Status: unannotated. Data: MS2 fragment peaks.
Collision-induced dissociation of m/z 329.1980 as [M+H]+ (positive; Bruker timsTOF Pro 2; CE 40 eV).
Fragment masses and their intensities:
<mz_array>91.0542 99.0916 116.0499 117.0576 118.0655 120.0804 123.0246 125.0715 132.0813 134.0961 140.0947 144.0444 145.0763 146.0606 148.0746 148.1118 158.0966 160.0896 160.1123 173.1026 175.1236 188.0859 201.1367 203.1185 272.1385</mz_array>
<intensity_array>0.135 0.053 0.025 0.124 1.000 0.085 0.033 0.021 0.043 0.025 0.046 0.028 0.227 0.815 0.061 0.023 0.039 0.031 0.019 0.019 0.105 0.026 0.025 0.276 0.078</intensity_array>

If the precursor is [M+H]+, then M = 329.1980 - 1.0073 = 328.1907 Da.
Of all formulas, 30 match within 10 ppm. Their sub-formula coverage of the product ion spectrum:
C11H24N10S +0.3 ppm, 67%
C18H24N4O2 +2.4 ppm, 97%
C13H25ClN8 +5.0 ppm, 86%
C11H21FN10O +7.1 ppm, 98%
Equal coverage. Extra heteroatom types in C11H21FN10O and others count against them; C18H24N4O2 stands (+2.4 ppm, RDBE 9).
Explaining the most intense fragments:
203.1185 C12H15N2O+, loss of C6H10N2O
146.0606 C9H8NO+, loss of C9H17N3O
145.0763 C9H9N2+, loss of C9H16N2O2
118.0655 C8H8N+, loss of C10H17N3O2
91.0542 C7H7+, loss of C11H18N4O2
Which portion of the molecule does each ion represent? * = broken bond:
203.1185 *CNc1cc(C(=O)NC2CC2)ccc1C
146.0606 *CNc1cc(C(*)=O)ccc1C
118.0655 *CNc1cc(*)ccc1C
91.0542 *c1ccc(C)c(*)c1
The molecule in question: N-cyclopropyl-4-methyl-3-({[3-(2-methylpropyl)-1,2,4-oxadiazol-5-yl]methyl}amino)benzamide (C18H24N4O2), SMILES Cc1ccc(C(=O)NC2CC2)cc1NCc1nc(CC(C)C)no1.
